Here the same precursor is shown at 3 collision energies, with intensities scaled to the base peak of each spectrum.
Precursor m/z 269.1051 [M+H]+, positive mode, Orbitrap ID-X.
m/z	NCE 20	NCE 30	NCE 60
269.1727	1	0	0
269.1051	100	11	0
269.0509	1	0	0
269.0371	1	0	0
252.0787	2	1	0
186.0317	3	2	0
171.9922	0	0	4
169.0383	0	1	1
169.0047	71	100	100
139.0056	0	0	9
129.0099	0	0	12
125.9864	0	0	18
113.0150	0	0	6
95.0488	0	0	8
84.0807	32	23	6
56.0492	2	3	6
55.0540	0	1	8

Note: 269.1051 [C13H18ClN2O2+] is the top peak at low CE, replaced by 169.0047 [C8H6ClO2+] once the energy is high.
1. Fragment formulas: 169.0047 C8H6ClO2+; 129.0099 C6H6ClO+; 125.9864 C6H3ClO+; 84.0807 C5H10N+
2. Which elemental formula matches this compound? C13H17ClN2O2
3. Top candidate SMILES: COc1cc(Cl)ccc1C(=O)NC1CCNCC1
